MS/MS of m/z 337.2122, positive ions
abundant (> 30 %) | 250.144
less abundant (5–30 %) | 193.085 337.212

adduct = [M+H]+
formula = C18H28N2O4
fragments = 250.144 C14H20NO3+; 193.085 C11H13O3+
neutral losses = C4H9NO (morpholine) to 250.144
smiles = CCOc1cc(OCC)cc(C(=O)NCCCN2CCOCC2)c1
instrument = Orbitrap ID-X
collision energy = NCE 30
